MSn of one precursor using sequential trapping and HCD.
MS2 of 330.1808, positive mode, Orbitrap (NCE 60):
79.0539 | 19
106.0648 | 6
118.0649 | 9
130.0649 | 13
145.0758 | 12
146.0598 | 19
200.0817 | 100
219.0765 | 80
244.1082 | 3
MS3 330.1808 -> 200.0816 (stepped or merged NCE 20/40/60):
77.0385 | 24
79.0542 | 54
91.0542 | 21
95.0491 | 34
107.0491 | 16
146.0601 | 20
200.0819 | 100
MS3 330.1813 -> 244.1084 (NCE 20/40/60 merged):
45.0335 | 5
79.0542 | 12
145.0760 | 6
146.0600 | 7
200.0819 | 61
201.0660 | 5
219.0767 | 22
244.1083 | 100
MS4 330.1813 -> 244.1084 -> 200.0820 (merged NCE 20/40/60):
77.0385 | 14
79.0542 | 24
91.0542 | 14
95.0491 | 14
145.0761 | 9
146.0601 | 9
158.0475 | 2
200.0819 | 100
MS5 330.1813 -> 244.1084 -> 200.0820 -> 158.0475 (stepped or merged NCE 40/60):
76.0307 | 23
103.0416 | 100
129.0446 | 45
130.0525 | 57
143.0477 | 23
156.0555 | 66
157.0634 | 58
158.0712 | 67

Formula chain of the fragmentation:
C18H24N3O3+ -(C7H14O2)-> C11H10N3O+
C18H24N3O3+ -(C5H10O)-> C13H14N3O2+ -(C2H4O)-> C11H10N3O+ -(C2H4N)-> C9H6N2O+
Adduct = [M+H]+
Formula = C18H23N3O3
Smiles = CCC1(C)COCCN1C(=O)c1cc(=O)n(-c2ccc(C)cc2)[nH]1
